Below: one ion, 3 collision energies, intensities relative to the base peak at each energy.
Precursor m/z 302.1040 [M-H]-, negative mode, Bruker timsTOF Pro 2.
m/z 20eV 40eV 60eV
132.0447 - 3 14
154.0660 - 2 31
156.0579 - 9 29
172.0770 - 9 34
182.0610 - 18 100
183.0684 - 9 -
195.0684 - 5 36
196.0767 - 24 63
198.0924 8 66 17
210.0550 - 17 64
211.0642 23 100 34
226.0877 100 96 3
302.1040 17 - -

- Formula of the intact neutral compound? C16H17NO5
- In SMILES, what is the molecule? COc1ccc(C)cc1C(=O)NCc1cc(C(=O)O)c(C)o1
